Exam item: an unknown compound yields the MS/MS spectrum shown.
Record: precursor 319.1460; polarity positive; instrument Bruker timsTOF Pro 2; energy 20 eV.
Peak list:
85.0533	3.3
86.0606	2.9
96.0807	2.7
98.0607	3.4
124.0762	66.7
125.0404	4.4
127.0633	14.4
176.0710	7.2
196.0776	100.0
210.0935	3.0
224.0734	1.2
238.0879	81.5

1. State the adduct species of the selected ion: [M+H]+
2. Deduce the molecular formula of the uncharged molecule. C17H19FN2O3
3. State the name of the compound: 2-(2-fluorophenoxy)-1-[3-(1-methyl-1H-pyrrol-2-yl)morpholin-4-yl]ethan-1-one
4. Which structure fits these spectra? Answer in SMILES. Cn1cccc1C1COCCN1C(=O)COc1ccccc1F
